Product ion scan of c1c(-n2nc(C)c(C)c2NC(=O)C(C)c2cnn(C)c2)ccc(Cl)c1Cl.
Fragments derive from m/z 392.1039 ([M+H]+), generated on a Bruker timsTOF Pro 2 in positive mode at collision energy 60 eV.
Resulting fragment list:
82.0661 (5)
109.0769 (100) = C6H9N2+
144.9616 (6) = C6H3Cl2+
145.0771 (8)
179.0381 (39)
180.0453 (35)
185.9882 (6)
188.0037 (9)
197.9880 (27)
199.9900 (14)
200.9986 (10)
256.0410 (17) = C11H12Cl2N3+
